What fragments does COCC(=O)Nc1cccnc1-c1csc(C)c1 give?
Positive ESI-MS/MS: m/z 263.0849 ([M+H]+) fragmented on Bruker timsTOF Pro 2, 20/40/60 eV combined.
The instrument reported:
[169.077,30] / [170.085,39] / [187.036,10] / [188.041,14] / [191.065,11] / [201.049,7] / [203.065,59] / [263.085,100]
